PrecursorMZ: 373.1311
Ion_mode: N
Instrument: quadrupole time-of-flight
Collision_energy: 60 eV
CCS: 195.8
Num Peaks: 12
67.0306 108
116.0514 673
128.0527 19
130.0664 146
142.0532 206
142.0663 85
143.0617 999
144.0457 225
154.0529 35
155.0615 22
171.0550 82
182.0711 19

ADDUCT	[M-H]-
NEUTRAL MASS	374.1379
PRECURSOR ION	C21H17N4O3-
FRAGMENTS	144.0457 C9H6NO-; 143.0617 C9H7N2-; 116.0514 C8H6N-
FORMULA	C21H18N4O3
RDBE	15
GROUPS	carboxylic acid; amide; benzene ring; indole; pyrazole
SMILES	O=C(NC(Cc1c[nH]c2ccccc12)C(=O)O)c1ccc(-n2cccn2)cc1
NAME	(2S)-3-(1H-indol-3-yl)-2-{[4-(1H-pyrazol-1-yl)phenyl]formamido}propanoic acid
